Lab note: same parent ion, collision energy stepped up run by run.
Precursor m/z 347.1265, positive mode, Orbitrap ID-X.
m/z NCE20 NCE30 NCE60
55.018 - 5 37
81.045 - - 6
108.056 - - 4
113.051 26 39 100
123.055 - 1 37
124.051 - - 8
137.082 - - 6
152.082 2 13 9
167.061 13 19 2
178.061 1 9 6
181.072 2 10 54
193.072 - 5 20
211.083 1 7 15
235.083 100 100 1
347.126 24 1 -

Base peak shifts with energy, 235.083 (C10H11N4O3+) first, then 113.051 (C5H6FN2+) at the top of the ramp.
ADDUCT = [M+H]+
FRAGMENTS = 235.083 C10H11N4O3+, 193.072 C8H9N4O2+, 181.072 C7H9N4O2+, 167.061 C8H8FN2O+, 123.055 C6H7N2O+, 113.051 C5H6FN2+, 55.018 C3H3O+
FORMULA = C15H15FN6O3
SMILES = Cn1c(=O)c2c(ncn2CCC(=O)Nc2ccncc2F)n(C)c1=O
